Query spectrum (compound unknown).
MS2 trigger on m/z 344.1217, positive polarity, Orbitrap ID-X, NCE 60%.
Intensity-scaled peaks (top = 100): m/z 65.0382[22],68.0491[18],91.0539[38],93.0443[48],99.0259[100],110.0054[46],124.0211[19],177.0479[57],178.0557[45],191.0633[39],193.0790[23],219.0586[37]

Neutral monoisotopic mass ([M+H]+): 344.1217 - 1.0073 = 343.1144 Da
Taking C18H18FN3OS from the 39 candidates at 5 ppm (-3.0 ppm error, RDBE 11).
Explaining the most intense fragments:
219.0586 C11H11N2OS+, loss of C7H8FN
193.0790 C10H13N2S+, loss of C8H6FNO
191.0633 C10H11N2S+, loss of C8H8FNO
178.0557 C9H10N2S+, loss of C9H9FNO
177.0479 C9H9N2S+, loss of C9H10FNO
124.0211 C6H6NS+, loss of C12H13FN2O
91.0539 C7H7+, loss of C11H12FN3OS
Putative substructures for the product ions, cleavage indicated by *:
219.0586 *C(=O)c1sc(-n2cccc2)nc1C(C)C
193.0790 *c1sc(-n2cccc2)nc1C(C)C
191.0633 *c1sc(-n2cccc2)nc1C(C)C
124.0211 *c1nc(C(C)C)c(*)s1
Confirmed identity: N-(3-FLUORO-4-METHYLPHENYL)-4-(PROPAN-2-YL)-2-(1H-PYRROL-1-YL)-1,3-THIAZOLE-5-CARBOXAMIDE, C18H18FN3OS, c1(F)cc(NC(=O)c2sc(-n3cccc3)nc2C(C)C)ccc1C
